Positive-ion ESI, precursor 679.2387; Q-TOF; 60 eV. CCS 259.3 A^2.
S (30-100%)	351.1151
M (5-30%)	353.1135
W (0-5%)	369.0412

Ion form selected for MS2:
[2M+Na]+
Which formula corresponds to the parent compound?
C18H20N2O2S
What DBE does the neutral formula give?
10
